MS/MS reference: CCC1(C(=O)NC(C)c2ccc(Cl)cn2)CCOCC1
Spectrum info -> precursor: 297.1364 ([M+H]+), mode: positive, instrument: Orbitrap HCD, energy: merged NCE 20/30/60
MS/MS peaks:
major (above 30% of base peak): 69.0696 [C5H9+],95.0852 [C7H11+],113.0958 [C7H13O+],297.1368 [C15H22ClN2O2+]. moderate (5-30%): 41.0385 [C3H5+],43.0177 [C2H3O+],55.0540 [C4H7+],67.0539 [C5H7+],71.0488 [C4H7O+],83.0852 [C6H11+],140.0259 [C7H7ClN+]. minor (below 5%): 93.0696 [C7H9+].
